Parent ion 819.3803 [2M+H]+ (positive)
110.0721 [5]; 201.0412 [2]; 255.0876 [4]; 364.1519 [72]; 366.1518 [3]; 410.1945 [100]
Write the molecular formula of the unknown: C20H23N7O3
What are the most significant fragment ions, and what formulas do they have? 410.1945 C20H24N7O3+, 364.1519 C18H18N7O2+, 255.0876 C13H11N4O2+, 110.0721 C5H8N3+
Write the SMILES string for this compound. CCOC(=O)c1cnn2c(C(=O)N3CCC(N(C)c4cccnn4)CC3)ccnc12
What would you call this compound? ethyl 7-{4-[methyl(pyridazin-3-yl)amino]piperidine-1-carbonyl}pyrazolo[1,5-a]pyrimidine-3-carboxylate
MS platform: Bruker timsTOF Pro 2
Energy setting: 20/40/60 eV combined
Collision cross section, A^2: 271.3
